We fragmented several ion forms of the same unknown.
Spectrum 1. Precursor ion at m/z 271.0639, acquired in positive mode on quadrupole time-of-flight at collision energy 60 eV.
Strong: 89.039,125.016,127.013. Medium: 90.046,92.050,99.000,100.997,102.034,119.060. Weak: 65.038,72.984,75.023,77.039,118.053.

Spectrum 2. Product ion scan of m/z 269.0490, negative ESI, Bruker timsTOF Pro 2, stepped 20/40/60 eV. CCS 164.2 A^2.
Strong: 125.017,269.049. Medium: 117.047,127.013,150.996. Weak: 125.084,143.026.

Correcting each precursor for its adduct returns 270.0566 from 271.0639 as [M+H]+, 270.0563 from 269.0490 as [M-H]-.
1. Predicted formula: C15H11ClN2O
2. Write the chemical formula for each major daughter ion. from the [M-H]- precursor, 150.996 C8H4ClO-; 143.026 C8H3N2O-; 125.017 C7H6Cl-; 117.047 C7H5N2-
3. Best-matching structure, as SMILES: N#Cc1ccc(NC(=O)Cc2ccc(Cl)cc2)cc1
4. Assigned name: 2-(4-chlorophenyl)-N-(4-cyanophenyl)acetamide
